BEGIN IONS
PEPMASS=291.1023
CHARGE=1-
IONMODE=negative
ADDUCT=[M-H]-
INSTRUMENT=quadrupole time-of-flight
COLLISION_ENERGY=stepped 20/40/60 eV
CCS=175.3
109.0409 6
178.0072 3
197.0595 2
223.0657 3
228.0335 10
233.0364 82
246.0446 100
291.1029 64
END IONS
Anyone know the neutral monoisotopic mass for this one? 292.1091. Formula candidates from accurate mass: C9H14F2N6O3 (+0.1 ppm), C6H19Cl2FN8 (+0.7 ppm), C14H17ClN4O (+1.7 ppm), C7H19F2N4O4P (-5.6 ppm), C7H14ClFN10 (+6.9 ppm); 41 CHNOPSFCl formulas within 10 ppm. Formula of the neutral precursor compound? C14H17ClN4O. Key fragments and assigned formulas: 246.0446 C12H9ClN3O-, 233.0364 C11H8ClN3O-, 228.0335 C12H7ClN3-, 109.0409 C5H5N2O-. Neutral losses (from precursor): C2H7N (dimethylamine or ethylamine) to 246.0446. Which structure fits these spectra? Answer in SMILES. C(C(NC(=O)c1cc[nH]n1)c1ccc(Cl)cc1)N(C)C.
